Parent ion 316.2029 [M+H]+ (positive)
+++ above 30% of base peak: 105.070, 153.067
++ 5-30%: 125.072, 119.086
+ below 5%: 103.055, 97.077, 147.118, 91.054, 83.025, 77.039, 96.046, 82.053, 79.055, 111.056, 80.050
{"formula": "C18H25N3O2", "smiles": "Cc1noc(CCCC(=O)NCC(C)(C)c2ccccc2C)n1", "instrument": "Bruker timsTOF Pro 2", "collision_energy": "40 eV", "ccs": "176.9"}
